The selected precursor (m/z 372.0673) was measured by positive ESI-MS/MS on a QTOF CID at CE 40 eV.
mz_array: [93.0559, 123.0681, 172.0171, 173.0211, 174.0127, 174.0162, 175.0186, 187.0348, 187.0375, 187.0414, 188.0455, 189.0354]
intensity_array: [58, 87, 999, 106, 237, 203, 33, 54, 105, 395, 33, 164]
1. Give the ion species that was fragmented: [M+H]+
2. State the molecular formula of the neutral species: C16H18ClNO5S
3. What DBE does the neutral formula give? 8
4. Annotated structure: COc1cc(NS(=O)(=O)c2cc(C)ccc2OC)c(OC)cc1Cl
5. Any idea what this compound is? N-(4-chloro-2,5-dimethoxyphenyl)-2-methoxy-5-methylbenzene-1-sulfonamide
